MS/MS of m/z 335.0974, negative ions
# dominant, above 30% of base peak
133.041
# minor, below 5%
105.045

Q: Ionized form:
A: [M-H]-
Q: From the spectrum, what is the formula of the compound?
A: C18H16N4OS
Q: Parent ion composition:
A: C18H15N4OS-
Q: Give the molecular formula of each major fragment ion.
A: 133.041 C7H5N2O-
Q: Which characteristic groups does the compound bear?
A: aniline nitrogen, nitrile, benzene ring, pyridine, thiazole
Q: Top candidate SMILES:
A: Cc1ccccc1Nc1nc(Cn2ccc(C)c(C#N)c2=O)cs1
Q: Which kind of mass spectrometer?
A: Bruker timsTOF Pro 2
Q: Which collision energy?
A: 40 eV
Q: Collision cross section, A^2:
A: 195.8
